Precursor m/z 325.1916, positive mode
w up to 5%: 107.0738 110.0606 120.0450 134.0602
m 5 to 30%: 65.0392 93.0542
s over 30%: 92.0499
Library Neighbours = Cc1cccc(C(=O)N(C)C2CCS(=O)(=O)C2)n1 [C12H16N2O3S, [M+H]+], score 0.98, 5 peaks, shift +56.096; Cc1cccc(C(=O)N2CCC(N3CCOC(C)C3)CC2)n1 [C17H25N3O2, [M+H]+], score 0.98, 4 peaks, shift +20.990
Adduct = [M+H]+
Neutral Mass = 324.1838
Candidate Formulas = C20H24N2O2 (+1.7 ppm), C18H29O3P (-3.4 ppm), C12H29ClN6S (-6.1 ppm), C16H30ClFO3 (-7.5 ppm), C15H22F2N6 (-9.5 ppm); 27 CHNOPSFCl formulas within 10 ppm
Formula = C20H24N2O2
Smiles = Cc1ccc(C)c(OC2CCN(C(=O)c3cccc(C)n3)CC2)c1
Instrument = Bruker timsTOF Pro 2
Collision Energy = 60 eV
Ccs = 179.8
